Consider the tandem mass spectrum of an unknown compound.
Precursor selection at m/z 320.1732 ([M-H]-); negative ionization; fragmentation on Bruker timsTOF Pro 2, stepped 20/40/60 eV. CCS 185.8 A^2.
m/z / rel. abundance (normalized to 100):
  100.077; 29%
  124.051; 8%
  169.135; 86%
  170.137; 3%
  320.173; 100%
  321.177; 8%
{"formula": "C15H23N5O3", "smiles": "COc1nccc(NC(=O)N2CCN(C(=O)C(C)(C)C)CC2)n1"}
